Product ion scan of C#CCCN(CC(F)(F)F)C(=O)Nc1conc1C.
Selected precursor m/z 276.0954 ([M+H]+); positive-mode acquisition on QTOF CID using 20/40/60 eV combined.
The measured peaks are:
67.018 8
69.045 3
92.031 20
112.038 100
125.035 10
152.068 6
178.048 13
276.097 2
Ion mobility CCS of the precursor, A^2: 158.5
